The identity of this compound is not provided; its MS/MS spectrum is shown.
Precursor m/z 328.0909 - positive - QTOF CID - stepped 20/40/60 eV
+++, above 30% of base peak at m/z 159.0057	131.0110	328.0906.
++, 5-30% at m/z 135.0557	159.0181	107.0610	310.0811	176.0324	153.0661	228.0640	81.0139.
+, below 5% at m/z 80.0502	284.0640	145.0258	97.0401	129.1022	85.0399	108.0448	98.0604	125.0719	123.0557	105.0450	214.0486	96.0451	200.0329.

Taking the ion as [M+H]+, the neutral mass is 328.0909 - 1.0073 = 327.0836 Da.
Tolerance 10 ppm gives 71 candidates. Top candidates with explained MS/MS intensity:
C14H12F3N3O3 +1.7 ppm, 100%
C11H13F4N3O4 -1.8 ppm, 100%
C14H15F2N3O2S -5.1 ppm, 100%
C17H11F2N3O2 +5.2 ppm, 99%
C16H13N3O5 -5.8 ppm, 98%
Both C14H12F3N3O3 and C11H13F4N3O4 account for the product ions equally. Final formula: C14H12F3N3O3 (+1.7 ppm, RDBE 9).
Proposed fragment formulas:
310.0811 C14H11F3N3O2+, loss of water (H2O)
176.0324 C7H5F3NO+, loss of C7H8N2O2
159.0057 C7H2F3O+, loss of C7H11N3O2
135.0557 C7H7N2O+, loss of C7H6F3NO2
131.0110 C6H2F3+, loss of C8H11N3O3
Fragment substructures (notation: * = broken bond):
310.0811 *CC(NC(=O)c1cc(F)c(F)c(F)c1)C(C*)Oc1cn[nH]c1
176.0324 *NC(=O)c1cc(F)c(F)c(F)c1
159.0057 *C(=O)c1cc(F)c(F)c(F)c1
131.0110 *c1cc(F)c(F)c(F)c1
Our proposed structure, O=C(NC1COCC1Oc1cn[nH]c1)c1cc(F)c(F)c(F)c1, matches the formula C14H12F3N3O3.
